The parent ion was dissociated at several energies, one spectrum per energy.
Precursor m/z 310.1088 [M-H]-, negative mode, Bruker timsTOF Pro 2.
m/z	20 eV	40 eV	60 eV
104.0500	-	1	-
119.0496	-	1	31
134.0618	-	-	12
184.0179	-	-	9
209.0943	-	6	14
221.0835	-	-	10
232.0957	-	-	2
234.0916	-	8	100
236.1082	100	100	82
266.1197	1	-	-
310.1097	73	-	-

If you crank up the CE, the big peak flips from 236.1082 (C16H14NO-) to 234.0916 (C16H12NO-).
Chemical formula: C18H17NO4. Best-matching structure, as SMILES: O=C(O)C1CCOC1c1cncc(-c2cccc3c2OCC3)c1.
